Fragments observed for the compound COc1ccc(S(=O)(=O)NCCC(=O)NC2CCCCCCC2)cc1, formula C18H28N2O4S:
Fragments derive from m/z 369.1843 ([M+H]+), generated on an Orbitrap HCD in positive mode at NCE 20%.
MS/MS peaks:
71.0602 13 C3H7N2+
111.1167 11 C8H15+
151.0171 13 C3H7N2O3S+
171.0110 43 C7H7O3S+
200.0375 100 C8H10NO3S+
242.0481 51 C10H12NO4S+
259.0746 64 C10H15N2O4S+
369.1834 15 C18H29N2O4S+
